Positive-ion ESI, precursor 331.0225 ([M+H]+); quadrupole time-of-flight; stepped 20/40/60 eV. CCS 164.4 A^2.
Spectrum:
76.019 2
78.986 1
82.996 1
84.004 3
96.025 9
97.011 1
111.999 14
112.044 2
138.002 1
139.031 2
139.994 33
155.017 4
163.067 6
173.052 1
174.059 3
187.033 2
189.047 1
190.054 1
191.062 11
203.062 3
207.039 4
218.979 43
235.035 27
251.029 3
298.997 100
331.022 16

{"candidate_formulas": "C9H12F2N2O5S2 (-1.0 ppm), C12H11FN2O4S2 (+2.4 ppm), C13H12Cl2N2O4 (-6.6 ppm); 115 CHNOPSFCl formulas within 10 ppm", "formula": "C12H11FN2O4S2", "neutral_losses": "CH4O (methanol) to 298.997", "smiles": "COC(=O)c1scc(C)c1S(=O)(=O)Nc1ncccc1F", "name": "methyl 3-[(3-fluoropyridin-2-yl)sulfamoyl]-4-methylthiophene-2-carboxylate"}
